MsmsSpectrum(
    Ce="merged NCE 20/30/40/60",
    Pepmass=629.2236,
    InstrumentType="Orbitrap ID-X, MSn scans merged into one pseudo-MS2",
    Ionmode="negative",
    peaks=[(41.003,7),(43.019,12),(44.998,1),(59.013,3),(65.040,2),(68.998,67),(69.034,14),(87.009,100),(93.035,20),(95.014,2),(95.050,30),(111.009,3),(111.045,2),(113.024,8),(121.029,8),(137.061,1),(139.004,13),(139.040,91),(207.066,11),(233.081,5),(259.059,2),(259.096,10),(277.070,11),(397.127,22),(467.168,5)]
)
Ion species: [M-H]-. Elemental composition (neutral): C32H38O13. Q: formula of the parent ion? C32H37O13-. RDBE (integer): 14. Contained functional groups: ester; phenol; alcohol; glycoside; benzene ring. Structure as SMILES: CC=C1C(OC2OC(CO)C(O)C(O)C2O)OC=C(C(=O)OCCc2ccc(O)cc2)C1CC(=O)OCCc1ccc(O)cc1. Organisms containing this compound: Fraxinus ornus, Fraxinus griffithii and others.
